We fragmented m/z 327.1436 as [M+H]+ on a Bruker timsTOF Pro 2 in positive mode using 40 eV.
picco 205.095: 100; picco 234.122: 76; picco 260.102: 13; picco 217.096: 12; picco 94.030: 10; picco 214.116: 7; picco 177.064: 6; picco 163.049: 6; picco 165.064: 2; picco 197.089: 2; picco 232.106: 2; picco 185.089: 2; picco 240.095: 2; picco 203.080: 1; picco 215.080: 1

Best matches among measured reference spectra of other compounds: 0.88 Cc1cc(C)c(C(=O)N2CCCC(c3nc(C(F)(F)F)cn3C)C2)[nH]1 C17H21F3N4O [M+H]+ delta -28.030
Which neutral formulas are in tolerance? C16H22O7 (-0.7 ppm), C15H17F3N4O (+2.7 ppm), C9H19F5N4O3 (-4.3 ppm); 47 CHNOPSFCl formulas within 10 ppm
Molecular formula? C15H17F3N4O
Assign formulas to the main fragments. 260.102 C11H13F3N3O+, 234.122 C10H15F3N3+, 217.096 C10H12F3N2+, 205.095 C9H12F3N2+, 177.064 C7H8F3N2+, 163.049 C6H6F3N2+, 94.030 C5H4NO+
What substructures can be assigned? amide; piperidine; imidazole; trifluoromethyl
Tentative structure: Cn1cc(C(F)(F)F)nc1C1CCCN(C(=O)c2ccc[nH]2)C1
